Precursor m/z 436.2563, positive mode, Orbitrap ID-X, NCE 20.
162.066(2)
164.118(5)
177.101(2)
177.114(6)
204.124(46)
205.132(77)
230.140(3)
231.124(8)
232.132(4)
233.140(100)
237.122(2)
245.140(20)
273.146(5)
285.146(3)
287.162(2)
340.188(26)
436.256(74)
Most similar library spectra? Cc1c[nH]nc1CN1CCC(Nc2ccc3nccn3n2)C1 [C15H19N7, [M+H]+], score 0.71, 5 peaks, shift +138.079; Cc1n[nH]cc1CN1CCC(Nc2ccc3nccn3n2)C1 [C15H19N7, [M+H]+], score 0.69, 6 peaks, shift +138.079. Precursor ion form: [M+H]+. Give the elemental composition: C22H29N9O. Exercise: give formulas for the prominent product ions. 233.140 C12H17N4O+, 205.132 C10H15N5+, 204.124 C10H14N5+. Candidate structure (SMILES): CN(C(=O)c1ccc(N2CCCC2)nn1)C1CN(c2ccc3nnc(C(C)(C)C)n3n2)C1.
